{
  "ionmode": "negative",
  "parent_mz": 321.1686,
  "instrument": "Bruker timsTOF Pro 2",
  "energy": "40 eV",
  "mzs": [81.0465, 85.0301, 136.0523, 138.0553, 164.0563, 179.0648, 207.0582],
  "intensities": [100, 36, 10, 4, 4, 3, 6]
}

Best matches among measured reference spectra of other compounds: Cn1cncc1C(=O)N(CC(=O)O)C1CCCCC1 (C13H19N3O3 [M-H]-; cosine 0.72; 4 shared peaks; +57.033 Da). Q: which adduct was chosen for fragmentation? [M-H]-. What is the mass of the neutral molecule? 322.1753. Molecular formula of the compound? C14H22N6O3. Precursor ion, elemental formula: C14H21N6O3-. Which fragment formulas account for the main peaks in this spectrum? 138.0553 C7H8NO2-; 85.0301 C4H5O2-; 81.0465 C4H5N2-. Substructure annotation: urea, morpholine. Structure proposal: CC1CN(C(=O)NCc2nnnn2C2CC2)CC2(CCOC2)O1. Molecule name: N-[(1-cyclopropyl-1H-1,2,3,4-tetrazol-5-yl)methyl]-7-methyl-2,6-dioxa-9-azaspiro[4.5]decane-9-carboxamide.
